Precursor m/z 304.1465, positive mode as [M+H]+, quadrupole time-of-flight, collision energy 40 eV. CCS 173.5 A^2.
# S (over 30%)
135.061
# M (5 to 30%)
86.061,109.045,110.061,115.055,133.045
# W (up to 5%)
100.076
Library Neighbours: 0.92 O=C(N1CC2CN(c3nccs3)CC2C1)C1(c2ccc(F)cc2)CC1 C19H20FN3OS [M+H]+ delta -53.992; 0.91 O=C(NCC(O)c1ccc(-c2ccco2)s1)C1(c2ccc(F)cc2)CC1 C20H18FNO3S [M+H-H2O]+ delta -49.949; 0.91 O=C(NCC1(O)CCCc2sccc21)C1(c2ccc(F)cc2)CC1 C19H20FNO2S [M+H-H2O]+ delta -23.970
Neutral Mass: 303.1383
Formula: C16H18FN3O2
Groups: urea; benzene ring; aryl fluoride
Smiles: CCc1onc(C)c1NC(=O)NC1CCc2cc(F)ccc21
